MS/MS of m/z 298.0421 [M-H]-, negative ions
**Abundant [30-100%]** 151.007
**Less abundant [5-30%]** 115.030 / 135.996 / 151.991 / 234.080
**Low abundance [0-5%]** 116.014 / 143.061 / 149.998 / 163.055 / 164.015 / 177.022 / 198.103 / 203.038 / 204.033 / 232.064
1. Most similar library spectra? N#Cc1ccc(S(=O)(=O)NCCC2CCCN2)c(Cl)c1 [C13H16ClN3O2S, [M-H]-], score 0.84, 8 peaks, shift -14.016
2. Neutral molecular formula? C12H14ClN3O2S
3. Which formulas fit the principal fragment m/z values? 135.996 C7H3ClN-
4. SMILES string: N#Cc1ccc(S(=O)(=O)NC2CCCNC2)cc1Cl
5. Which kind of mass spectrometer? Bruker timsTOF Pro 2
6. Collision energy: 40 eV
7. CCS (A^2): 165.4
